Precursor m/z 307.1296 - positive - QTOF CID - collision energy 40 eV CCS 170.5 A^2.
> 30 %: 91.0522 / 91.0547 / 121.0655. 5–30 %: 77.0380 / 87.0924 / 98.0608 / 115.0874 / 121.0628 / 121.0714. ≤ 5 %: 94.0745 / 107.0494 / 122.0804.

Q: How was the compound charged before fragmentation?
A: [M+H]+
Q: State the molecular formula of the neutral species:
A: C15H18N2O5
Q: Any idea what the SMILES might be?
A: C1CN(C(=O)Cc2ccccc2OC)CCN1C(=O)C(=O)O
